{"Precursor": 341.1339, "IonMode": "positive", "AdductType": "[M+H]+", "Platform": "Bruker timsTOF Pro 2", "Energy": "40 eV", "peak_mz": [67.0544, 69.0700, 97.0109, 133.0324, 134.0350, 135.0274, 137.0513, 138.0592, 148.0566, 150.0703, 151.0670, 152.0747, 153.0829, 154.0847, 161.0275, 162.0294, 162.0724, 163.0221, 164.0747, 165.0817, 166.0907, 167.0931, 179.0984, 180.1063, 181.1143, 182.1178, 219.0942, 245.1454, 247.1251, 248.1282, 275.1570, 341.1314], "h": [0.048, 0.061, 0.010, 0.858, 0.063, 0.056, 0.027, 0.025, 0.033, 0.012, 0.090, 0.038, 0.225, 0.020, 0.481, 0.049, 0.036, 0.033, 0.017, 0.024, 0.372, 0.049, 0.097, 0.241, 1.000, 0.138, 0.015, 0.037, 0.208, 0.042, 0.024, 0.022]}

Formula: C16H21FN2O3S
Smiles: N1(C)CCCN(C(=O)CC2CCS(=O)(=O)C2)c2cc(F)ccc21
